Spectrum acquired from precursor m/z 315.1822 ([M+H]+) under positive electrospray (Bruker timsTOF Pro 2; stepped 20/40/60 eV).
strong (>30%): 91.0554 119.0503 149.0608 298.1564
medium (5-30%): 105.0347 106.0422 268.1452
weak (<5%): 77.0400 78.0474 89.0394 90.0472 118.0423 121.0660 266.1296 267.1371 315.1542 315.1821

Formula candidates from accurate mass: C12H25F3N4S (-0.9 ppm), C17H22N4O2 (+2.1 ppm), C9H26N6O4S (+4.1 ppm), C10H27FN6S2 (+8.5 ppm); 28 CHNOPSFCl formulas within 10 ppm. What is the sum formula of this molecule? C17H22N4O2. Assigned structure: CCn1cnc2c1CCN(C(=O)c1cc(CN)ccc1OC)C2.
